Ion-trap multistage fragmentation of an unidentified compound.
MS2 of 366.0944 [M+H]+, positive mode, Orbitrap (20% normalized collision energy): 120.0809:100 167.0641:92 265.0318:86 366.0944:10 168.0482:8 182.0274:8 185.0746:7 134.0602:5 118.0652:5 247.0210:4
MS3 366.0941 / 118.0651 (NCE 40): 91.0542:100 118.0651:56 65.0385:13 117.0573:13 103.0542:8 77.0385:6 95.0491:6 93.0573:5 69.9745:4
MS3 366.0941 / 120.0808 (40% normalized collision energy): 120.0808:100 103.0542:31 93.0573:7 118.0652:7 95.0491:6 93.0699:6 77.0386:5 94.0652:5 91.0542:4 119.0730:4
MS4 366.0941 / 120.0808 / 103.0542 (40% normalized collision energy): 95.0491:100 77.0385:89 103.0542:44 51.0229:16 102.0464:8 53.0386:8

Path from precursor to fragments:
C16H20N3O3S2+, minus C8H12N2O3S2 gives C8H8N+
C16H20N3O3S2+, minus C8H10N2O3S2 gives C8H10N+, minus H3N gives C8H7+
1. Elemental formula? C16H19N3O3S2
2. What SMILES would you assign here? CCCc1nc(C)c(C(=O)NS(=O)(=O)N2CCc3ccccc32)s1
